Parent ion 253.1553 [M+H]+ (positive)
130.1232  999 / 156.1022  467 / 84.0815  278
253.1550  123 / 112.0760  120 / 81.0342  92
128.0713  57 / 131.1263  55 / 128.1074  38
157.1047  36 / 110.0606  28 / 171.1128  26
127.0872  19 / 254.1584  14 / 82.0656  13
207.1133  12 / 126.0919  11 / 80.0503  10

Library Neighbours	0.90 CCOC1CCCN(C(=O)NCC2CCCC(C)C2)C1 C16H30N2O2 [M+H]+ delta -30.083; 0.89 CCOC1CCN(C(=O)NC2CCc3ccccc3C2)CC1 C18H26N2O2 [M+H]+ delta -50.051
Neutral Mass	252.1474
Formula	C13H20N2O3
Fragments	156.1022 C8H14NO2+, 130.1232 C7H16NO+, 84.0815 C5H10N+
Smiles	c1cocc1CNC(=O)N1CCC(COCC)C1
Instrument	Bruker timsTOF Pro 2
Collision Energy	20 eV
Ccs	158.7
